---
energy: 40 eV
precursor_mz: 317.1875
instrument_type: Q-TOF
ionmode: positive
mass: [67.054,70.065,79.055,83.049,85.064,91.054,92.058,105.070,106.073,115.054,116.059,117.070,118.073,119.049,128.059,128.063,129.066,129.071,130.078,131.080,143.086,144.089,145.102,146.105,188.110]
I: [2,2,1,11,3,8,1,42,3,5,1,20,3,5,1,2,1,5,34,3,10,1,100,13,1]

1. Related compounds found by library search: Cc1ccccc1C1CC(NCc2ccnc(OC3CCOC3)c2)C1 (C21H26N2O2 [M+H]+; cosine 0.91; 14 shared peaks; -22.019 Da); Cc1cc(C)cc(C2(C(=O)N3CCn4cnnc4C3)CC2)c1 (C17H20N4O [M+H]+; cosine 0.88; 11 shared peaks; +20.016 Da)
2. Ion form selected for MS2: [M+H]+
3. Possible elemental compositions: C13H27F3N2OS (+1.9 ppm), C12H26F2N2O5 (-2.4 ppm), C18H24N2O3 (+4.8 ppm), C15H28ClF3O (+6.8 ppm); 25 CHNOPSFCl formulas within 10 ppm
4. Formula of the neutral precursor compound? C18H24N2O3
5. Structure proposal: Cc1ccc(C2CCCN2C(=O)C(=O)NCC2CCOC2)cc1
6. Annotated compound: 2-[2-(4-methylphenyl)pyrrolidin-1-yl]-2-oxo-N-[(oxolan-3-yl)methyl]acetamide
